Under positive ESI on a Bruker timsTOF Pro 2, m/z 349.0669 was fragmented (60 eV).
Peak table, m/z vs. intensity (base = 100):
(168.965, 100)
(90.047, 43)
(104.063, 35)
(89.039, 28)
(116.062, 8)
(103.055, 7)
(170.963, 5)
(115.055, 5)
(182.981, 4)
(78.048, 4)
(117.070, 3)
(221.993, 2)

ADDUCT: [M+H]+
FORMULA: C15H17BrN4O
NAME: N-[(3-bromophenyl)methyl]-N-cyclopropyl-2-(1H-1,2,4-triazol-1-yl)propanamide
SMILES: CC(C(=O)N(Cc1cccc(Br)c1)C1CC1)n1cncn1
